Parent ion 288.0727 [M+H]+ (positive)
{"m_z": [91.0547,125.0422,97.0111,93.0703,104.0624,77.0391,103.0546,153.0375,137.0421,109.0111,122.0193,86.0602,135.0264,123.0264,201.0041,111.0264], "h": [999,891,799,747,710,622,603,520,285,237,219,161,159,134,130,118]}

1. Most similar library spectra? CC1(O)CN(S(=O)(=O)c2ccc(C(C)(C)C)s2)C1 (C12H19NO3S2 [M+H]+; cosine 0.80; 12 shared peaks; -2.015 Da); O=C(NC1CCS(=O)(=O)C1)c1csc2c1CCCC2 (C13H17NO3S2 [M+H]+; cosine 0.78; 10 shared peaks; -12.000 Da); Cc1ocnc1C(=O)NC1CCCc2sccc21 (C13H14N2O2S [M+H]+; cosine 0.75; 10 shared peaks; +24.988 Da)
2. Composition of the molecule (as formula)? C12H17NO3S2
3. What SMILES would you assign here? CC1(c2ccc(S(=O)(=O)N3CCOCC3)s2)CC1
4. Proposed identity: 4-{[5-(1-methylcyclopropyl)thiophen-2-yl]sulfonyl}morpholine
5. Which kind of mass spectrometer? Bruker timsTOF Pro 2
6. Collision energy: 40 eV
7. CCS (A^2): 162.7
